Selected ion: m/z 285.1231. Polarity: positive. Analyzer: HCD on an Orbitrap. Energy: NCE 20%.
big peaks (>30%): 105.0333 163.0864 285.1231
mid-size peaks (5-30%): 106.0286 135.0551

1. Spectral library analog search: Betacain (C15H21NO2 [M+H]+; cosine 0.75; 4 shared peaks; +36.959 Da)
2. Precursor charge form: [M+H]+
3. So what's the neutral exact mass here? 284.1161
4. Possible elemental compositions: C16H16N2O3 (-0.9 ppm), C9H16N8OS (-3.4 ppm), C11H16F4N2O2 (+3.6 ppm), C9H13FN8O2 (+4.5 ppm); 17 CHNOPSFCl formulas within 5 ppm
5. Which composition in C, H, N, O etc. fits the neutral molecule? C16H16N2O3
6. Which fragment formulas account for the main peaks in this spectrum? 163.0864 C9H11N2O+; 135.0551 C7H7N2O+; 106.0286 C6H4NO+; 105.0333 C7H5O+
7. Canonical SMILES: O=C(NCCCOC(=O)c1ccccc1)c1ccncc1
